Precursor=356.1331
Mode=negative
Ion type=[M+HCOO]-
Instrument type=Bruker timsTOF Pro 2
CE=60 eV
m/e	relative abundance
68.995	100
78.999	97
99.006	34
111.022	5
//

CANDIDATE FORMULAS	C13H20F3NO4 (+1.5 ppm), C19H21NOS (+1.6 ppm), C10H22ClN5O4 (-3.6 ppm); 28 CHNOPSFCl formulas within 10 ppm
FORMULA	C13H20F3NO4
FRAGMENTS	99.006 C2H2F3O-; 68.995 CF3-
GROUPS	amide; alcohol; trifluoromethyl
SMILES	O=C(CCOCC(F)(F)F)NC1CC(O)C12CCOCC2
